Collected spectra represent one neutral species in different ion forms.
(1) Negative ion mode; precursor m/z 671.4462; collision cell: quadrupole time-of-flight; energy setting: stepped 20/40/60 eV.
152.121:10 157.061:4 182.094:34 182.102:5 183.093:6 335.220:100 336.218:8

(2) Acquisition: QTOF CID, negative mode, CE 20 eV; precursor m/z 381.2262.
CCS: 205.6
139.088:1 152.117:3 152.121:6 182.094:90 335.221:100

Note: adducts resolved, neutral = 336.2267 from 671.4462 as [2M-H]-, 336.2280 from 381.2262 as [M+HCOO]-.
FORMULA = C16H28N6O2
FRAGMENTS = from the [M+HCOO]- precursor, 335.221 C16H27N6O2-, 182.094 C8H12N3O2-, 152.121 C8H14N3-
SMILES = Cn1nc(C(C)(C)C)cc1NC(=O)NC1CCN(CC(N)=O)CC1
